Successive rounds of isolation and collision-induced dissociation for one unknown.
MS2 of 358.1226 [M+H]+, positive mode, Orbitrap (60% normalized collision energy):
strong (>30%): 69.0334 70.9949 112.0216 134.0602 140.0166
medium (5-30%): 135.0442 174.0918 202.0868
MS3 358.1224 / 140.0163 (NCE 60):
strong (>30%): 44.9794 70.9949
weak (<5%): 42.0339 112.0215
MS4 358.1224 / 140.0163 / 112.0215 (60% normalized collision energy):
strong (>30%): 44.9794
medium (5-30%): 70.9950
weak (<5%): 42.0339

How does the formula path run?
C18H20N3O3S+, minus C12H14N2O2 gives C6H6NOS+, minus CO gives C5H6NS+
1. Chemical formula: C18H19N3O3S
2. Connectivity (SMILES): COc1ccc(-c2nc(CCNC(=O)c3sc(C)nc3C)co2)cc1
